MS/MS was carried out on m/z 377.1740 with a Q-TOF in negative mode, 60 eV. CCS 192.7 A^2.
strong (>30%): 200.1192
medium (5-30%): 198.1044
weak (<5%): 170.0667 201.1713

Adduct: [M+Cl]-
Formula: C19H26N4O2
Fragments: 200.1192 C12H14N3-; 198.1044 C12H12N3-
Smiles: c12ccccc1nc(C1CCN(CCC(=O)N3CCOCC3)CC1)[nH]2
Name: 3-[4-(1H-1,3-benzodiazol-2-yl)piperidin-1-yl]-1-(morpholin-4-yl)propan-1-one
